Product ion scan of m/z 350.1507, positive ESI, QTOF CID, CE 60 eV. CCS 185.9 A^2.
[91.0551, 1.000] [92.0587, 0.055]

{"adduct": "[M+H]+", "formula": "C20H19N3O3", "diagnostic_ions": "91.0551 = benzyl/tropylium", "smiles": "COc1cccc(-c2noc(C3CC(=O)N(Cc4ccccc4)C3)n2)c1"}
